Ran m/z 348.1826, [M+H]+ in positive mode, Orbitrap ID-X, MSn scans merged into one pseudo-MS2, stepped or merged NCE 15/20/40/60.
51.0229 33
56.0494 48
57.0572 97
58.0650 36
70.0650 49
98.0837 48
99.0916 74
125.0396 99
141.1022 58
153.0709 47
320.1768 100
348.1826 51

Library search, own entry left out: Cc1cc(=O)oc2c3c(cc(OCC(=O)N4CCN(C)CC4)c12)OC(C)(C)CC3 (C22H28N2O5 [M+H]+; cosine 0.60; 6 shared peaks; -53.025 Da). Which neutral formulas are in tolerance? C17H22FN5O2 (-1.2 ppm), C16H26FNO6 (+2.6 ppm), C18H26N3O2P (-2.7 ppm), C12H25F4N5S (-3.9 ppm); 20 CHNOPSFCl formulas within 5 ppm. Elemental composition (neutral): C17H22FN5O2. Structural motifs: amide; tertiary amine; benzene ring; piperazine; aryl fluoride. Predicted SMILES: CCOc1ccc(-c2cn(CC(=O)N3CCN(C)CC3)nn2)cc1F.
